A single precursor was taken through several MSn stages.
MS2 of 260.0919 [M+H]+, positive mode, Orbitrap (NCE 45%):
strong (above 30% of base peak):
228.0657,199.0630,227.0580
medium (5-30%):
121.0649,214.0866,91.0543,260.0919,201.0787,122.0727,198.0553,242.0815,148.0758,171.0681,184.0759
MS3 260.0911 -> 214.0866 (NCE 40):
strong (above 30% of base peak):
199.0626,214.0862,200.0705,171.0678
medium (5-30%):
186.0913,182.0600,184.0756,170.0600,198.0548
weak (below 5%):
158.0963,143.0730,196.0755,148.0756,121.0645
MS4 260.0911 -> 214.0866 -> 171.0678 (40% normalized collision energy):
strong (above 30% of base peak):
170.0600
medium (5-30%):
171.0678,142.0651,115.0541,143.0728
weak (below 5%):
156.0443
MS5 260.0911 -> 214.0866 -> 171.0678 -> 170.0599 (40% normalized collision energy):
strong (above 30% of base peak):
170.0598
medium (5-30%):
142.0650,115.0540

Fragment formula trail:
C14H14NO4+ -(CH2O2)-> C13H12NO2+ -(C2H3O)-> C11H9NO+ -(H)-> C11H8NO+
1. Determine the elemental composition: C14H13NO4
2. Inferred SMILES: COc1ccc(C)cc1-n1cc(C(=O)O)ccc1=O
3. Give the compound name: 1-(2-methoxy-5-methylphenyl)-6-oxo-1,6-dihydropyridine-3-carboxylic acid
